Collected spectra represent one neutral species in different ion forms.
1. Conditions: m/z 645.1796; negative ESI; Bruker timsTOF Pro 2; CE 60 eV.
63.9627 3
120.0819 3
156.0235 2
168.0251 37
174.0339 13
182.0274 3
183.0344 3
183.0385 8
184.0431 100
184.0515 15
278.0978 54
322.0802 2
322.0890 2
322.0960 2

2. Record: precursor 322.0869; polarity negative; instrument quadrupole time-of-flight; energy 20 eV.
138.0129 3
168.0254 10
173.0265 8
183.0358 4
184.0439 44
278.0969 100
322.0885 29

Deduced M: 323.0934 from 645.1796 as [2M-H]-, 323.0942 from 322.0869 as [M-H]-.
Formula: C14H17N3O4S
Fragments: from the [M-H]- precursor, 278.0969 C13H16N3O2S-, 184.0439 C8H10NO2S-, 183.0358 C8H9NO2S-, 173.0265 C7H9O3S-
Smiles: c1(C(=O)O)cc(S(=O)(=O)NCc2cnn(C)c2)ccc1CC
